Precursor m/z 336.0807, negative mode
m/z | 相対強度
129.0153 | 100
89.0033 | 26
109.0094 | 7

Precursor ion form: [M-H]-
Elemental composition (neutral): C15H13F2N3O4
Can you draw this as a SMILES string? O=C(O)c1cc(C(=O)N2CCC(Oc3cc(F)cc(F)c3)C2)n[nH]1
Title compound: 3-[3-(3,5-difluorophenoxy)pyrrolidine-1-carbonyl]-1H-pyrazole-5-carboxylic acid
MS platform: Bruker timsTOF Pro 2
Energy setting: 60 eV
CCS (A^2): 180.6
